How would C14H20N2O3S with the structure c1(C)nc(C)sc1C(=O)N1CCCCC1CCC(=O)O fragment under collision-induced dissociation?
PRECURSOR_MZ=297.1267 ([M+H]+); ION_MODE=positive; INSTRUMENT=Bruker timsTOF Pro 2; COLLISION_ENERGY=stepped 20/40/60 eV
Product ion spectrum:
67.0547(30) 70.9953(95) 73.0110(23) 79.0546(32) 81.0702(56) 93.0703(27) 95.0862(103) 110.0971(21)
112.0224(211) 114.0381(108) 123.0810(64) 138.0921(112) 140.0174(587) 140.1079(195) 166.0871(58) 297.1272(999)
Ion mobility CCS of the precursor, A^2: 165.3
